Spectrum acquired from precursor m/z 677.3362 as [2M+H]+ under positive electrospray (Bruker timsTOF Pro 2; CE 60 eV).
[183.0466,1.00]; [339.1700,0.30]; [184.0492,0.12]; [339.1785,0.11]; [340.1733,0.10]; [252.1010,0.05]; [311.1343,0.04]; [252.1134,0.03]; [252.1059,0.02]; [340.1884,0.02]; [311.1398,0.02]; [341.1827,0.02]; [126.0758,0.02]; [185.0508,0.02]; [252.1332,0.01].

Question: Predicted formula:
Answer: C17H23FN2O4
Question: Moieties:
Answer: amide; methoxy; tertiary amine; benzene ring; morpholine; pyrrolidine; aryl fluoride
Question: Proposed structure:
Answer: c1cc(OC)c(OC)c(C(=O)N2CCC(N3CCOCC3)C2)c1F
Question: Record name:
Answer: 4-[1-(6-fluoro-2,3-dimethoxybenzoyl)pyrrolidin-3-yl]morpholine
